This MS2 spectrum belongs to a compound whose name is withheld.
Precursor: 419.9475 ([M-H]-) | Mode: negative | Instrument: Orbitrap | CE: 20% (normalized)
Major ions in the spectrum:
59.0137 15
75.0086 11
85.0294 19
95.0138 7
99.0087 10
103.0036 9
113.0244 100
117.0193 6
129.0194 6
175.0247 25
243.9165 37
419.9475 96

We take [M-H]-, so the intact neutral weighs 419.9475 + 1.0073 = 420.9548 Da.
The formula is C14H13BrClNO7 (-3.8 ppm, RDBE 8).
Annotated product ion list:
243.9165 C8H4BrClNO-, loss of an anhydro-hexuronic acid (C6H8O6)
175.0247 C6H7O6-, loss of C8H5BrClNO; glucuronate minus water
113.0244 C5H5O3-, loss of C9H7BrClNO4; hexuronic-acid or hexose ring fragment
85.0294 C4H5O2-, loss of C10H7BrClNO5
59.0137 C2H3O2-, loss of C12H9BrClNO5; acetate or sugar cross-ring ion
Here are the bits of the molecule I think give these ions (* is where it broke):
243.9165 *Oc1c[nH]c2ccc(Br)c(Cl)c12
175.0247 *C1OC(C(=O)O)C(O)C(O)C1O
Note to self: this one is O=C(O)C1OC(Oc2c[nH]c3ccc(Br)c(Cl)c23)C(O)C(O)C1O, C14H13BrClNO7.
Structural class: Organooxygen compounds / Carbohydrates and carbohydrate conjugates
